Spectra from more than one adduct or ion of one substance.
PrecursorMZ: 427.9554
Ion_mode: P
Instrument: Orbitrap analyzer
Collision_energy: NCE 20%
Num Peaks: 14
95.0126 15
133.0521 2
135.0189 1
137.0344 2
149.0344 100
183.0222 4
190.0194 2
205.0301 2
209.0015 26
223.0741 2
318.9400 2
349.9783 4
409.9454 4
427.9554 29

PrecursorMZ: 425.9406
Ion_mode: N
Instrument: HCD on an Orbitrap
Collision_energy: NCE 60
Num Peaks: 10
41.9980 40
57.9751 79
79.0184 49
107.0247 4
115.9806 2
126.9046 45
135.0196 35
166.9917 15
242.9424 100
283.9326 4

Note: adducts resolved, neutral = 426.9481 from 427.9554 as [M+H]+, 426.9479 from 425.9406 as [M-H]-.
- Molecular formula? C14H10IN3O3S
- Which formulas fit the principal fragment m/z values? from the [M-H]- precursor, 166.9917 C6H3N2O2S-, 135.0196 C6H3N2O2-, 126.9046 I-, 57.9751 CNS-, 41.9980 CNO-
- Write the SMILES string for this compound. O=C(CSc1nnc(-c2ccco2)o1)Nc1ccc(I)cc1
